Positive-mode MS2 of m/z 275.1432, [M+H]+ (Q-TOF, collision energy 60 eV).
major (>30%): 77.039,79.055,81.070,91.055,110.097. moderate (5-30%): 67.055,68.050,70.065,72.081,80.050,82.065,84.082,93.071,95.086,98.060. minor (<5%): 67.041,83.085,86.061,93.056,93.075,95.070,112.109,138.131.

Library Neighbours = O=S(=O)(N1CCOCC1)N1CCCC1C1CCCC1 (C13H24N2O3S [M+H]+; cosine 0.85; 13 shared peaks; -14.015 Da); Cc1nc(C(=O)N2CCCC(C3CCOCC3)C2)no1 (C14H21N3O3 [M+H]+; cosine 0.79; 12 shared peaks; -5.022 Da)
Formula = C12H22N2O3S
Precursor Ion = C12H23N2O3S+
Diagnostic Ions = 70.065 = pyrrolinium (proline/pyrrolidine immonium)
Smiles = CC1CN(S(=O)(=O)N2CC3CCCC3C2)CCO1
Name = 2-methyl-4-{octahydrocyclopenta[c]pyrrole-2-sulfonyl}morpholine
